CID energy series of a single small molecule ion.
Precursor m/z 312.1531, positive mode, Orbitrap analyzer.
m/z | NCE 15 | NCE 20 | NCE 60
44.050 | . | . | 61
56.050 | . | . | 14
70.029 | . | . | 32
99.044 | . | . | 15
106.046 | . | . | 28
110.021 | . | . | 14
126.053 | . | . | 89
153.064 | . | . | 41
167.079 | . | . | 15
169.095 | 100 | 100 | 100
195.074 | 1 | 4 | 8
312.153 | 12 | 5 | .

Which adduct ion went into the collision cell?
[M+H]+
Which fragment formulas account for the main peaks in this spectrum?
169.095 C6H12F3N2+; 167.079 C6H10F3N2+; 153.064 C5H8F3N2+; 126.053 C4H7F3N+; 110.021 C3H3F3N+; 106.046 C4H6F2N+; 99.044 C5H7O2+; 70.029 C3H4NO+
Chemical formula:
C12H20F3N3O3
Structure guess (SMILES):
O=C(NCC1COCCO1)N1CCN(CC(F)(F)F)CC1
